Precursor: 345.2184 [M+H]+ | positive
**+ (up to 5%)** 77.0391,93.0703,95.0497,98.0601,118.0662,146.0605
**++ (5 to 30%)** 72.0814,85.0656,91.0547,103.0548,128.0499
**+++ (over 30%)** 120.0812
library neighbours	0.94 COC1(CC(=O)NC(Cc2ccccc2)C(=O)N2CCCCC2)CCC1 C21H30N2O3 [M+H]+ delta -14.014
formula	C20H28N2O3
fragments	120.0812 C8H10N+, 103.0548 C8H7+, 85.0656 C5H9O+
groups	amide; methoxy; benzene ring; pyrrolidine
smiles	COC1(CC(=O)NC(Cc2ccccc2)C(=O)N2CCCC2)CCC1
instrument	Bruker timsTOF Pro 2
collision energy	60 eV
